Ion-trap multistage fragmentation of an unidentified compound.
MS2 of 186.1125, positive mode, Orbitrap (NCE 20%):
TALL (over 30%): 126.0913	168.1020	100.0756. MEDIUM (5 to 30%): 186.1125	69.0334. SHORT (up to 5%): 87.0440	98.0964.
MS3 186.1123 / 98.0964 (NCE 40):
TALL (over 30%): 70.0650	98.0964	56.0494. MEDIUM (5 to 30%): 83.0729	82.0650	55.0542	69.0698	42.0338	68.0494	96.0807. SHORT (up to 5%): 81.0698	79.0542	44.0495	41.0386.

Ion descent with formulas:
C9H16NO3+, minus C3H4O3 gives C6H12N+
1. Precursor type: [M+H]+
2. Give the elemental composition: C9H15NO3
3. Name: 3-(2-oxopiperidin-1-yl)butanoic acid
4. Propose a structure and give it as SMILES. CC(CC(=O)O)N1CCCCC1=O
